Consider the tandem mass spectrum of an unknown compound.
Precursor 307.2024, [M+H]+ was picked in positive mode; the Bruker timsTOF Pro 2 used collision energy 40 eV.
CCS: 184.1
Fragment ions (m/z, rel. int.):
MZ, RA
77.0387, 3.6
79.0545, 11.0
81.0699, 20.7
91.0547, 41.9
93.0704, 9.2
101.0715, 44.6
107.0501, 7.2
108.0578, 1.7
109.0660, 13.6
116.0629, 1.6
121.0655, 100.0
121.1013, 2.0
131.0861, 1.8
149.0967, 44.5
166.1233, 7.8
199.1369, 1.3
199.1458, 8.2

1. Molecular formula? C17H26N2O3
2. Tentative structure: Cc1cccc(OCC(C)NC(=O)NC2CCC(O)CC2)c1
